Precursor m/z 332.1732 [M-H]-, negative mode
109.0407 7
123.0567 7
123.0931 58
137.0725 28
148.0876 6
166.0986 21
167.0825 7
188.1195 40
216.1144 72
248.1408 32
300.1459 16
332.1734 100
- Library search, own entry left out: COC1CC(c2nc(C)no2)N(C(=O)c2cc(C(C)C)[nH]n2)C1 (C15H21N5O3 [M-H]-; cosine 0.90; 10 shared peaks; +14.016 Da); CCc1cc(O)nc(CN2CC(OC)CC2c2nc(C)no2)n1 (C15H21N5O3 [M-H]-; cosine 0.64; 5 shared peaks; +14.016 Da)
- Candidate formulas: C16H23N5O3 (+1.2 ppm), C14H25F2N5S (+1.8 ppm), C16H31NO2S2 (+2.6 ppm); 22 CHNOPSFCl formulas within 10 ppm
- Which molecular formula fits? C16H23N5O3
- Annotate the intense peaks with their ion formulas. 300.1459 C15H18N5O2-; 248.1408 C13H18N3O2-; 216.1144 C12H14N3O-; 188.1195 C11H14N3-; 166.0986 C8H12N3O-; 137.0725 C7H9N2O-; 123.0931 C7H11N2-; 109.0407 C5H5N2O-
- SMILES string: COC1CC(c2nc(C)no2)N(C(=O)c2cc(CC(C)C)n[nH]2)C1
- Instrument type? Bruker timsTOF Pro 2
- Which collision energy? 20/40/60 eV combined
- CCS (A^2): 189.3
